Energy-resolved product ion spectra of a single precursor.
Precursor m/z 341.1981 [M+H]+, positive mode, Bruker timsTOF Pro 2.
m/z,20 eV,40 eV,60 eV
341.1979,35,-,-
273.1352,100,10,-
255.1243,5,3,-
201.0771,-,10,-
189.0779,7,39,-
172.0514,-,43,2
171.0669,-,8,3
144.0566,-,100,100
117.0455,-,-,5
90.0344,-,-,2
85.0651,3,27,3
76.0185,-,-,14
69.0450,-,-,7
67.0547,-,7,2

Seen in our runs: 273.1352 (C14H17N4O2+) tops the low-energy scan, 144.0566 (C8H6N3+) tops the high-energy scan.
1. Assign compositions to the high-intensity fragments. 273.1352 C14H17N4O2+, 201.0771 C10H9N4O+, 189.0779 C9H9N4O+, 172.0514 C9H6N3O+, 144.0566 C8H6N3+, 85.0651 C5H9O+, 76.0185 C5H2N+
2. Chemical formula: C19H24N4O2
3. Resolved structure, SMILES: O=C(c1cc(-n2cccn2)ccn1)N(CC1CCCO1)C1CCCC1
